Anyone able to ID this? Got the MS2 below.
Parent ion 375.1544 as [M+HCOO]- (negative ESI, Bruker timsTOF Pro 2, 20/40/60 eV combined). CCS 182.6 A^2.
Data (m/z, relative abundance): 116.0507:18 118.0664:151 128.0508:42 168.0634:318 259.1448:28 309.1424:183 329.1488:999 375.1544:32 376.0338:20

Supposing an [M+HCOO]- ion, M works out to 375.1544 - 44.9982 = 330.1562 Da.
Taking C16H21F3N2O2 from the 44 candidates at 10 ppm (+2.1 ppm error, RDBE 6).
Candidate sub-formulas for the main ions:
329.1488 C16H20F3N2O2-, loss of formic acid from the adduct (CH2O2)
309.1424 C16H19F2N2O2-, loss of CH3FO2
168.0634 C9H8F2N-, loss of C8H14FNO4
128.0508 C9H6N-, loss of C8H16F3NO4
118.0664 C8H8N-, loss of C9H14F3NO4
Substructure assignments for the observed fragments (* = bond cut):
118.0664 *NC(*)Cc1ccccc1
Verdict: 3-(4-hydroxycyclohexyl)-1-(1,1,1-trifluoro-3-phenylpropan-2-yl)urea, formula C16H21F3N2O2, SMILES O=C(NC1CCC(O)CC1)NC(Cc1ccccc1)C(F)(F)F.
